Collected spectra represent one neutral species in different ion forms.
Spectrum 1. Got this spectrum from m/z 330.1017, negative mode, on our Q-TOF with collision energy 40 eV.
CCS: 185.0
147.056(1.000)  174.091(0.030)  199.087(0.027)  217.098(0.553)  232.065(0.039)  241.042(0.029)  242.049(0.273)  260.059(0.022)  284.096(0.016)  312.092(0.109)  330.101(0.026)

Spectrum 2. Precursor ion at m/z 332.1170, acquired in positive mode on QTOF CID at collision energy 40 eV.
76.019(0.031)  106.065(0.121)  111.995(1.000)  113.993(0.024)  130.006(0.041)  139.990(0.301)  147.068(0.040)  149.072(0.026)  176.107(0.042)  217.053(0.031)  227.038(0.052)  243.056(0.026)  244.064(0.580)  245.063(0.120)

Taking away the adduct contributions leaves 331.1090 from 330.1017 as [M-H]-, 331.1097 from 332.1170 as [M+H]+.
{"formula": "C17H18ClN3O2", "fragments": "from the [M-H]- precursor, 312.092 C17H15ClN3O-; 242.049 C13H9ClN3-; 232.065 C12H11ClN3-; 217.098 C12H13N2O2-; 147.056 C8H7N2O-", "smiles": "CCCC(=O)Nc1cccc(NC(=O)c2ccc(Cl)cn2)c1C", "name": "N-(3-butanamido-2-methylphenyl)-5-chloropyridine-2-carboxamide"}
